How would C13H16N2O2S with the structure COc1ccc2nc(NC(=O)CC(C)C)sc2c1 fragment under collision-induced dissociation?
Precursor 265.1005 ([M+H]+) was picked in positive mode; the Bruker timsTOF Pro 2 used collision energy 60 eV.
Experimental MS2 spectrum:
138.0253:1000 "C6H6N2S+"
166.0202:819 "C7H6N2OS+"
111.0144:293
96.0035:127
181.0435:100 "C8H9N2OS+"
150.0252:64 "C7H6N2S+"
110.0068:61
133.0401:26
95.0496:25
137.0173:23 "C6H5N2S+"
120.9989:22 "C6H3NS+"
CCS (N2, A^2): 160.7
